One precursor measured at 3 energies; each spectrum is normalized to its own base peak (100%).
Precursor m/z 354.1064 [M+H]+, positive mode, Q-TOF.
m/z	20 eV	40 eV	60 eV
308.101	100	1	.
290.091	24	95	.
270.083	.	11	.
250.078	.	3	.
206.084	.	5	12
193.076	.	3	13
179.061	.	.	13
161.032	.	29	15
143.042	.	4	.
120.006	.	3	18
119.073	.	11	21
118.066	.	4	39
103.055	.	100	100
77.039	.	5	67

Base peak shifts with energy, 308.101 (C15H13F3N3O+) first, then 103.055 (C8H7+) at the top of the ramp.
{"formula": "C16H14F3N3O3", "smiles": "Cc1cc(C(=O)NC(Cc2ccccc2)C(=O)O)nc(C(F)(F)F)n1"}
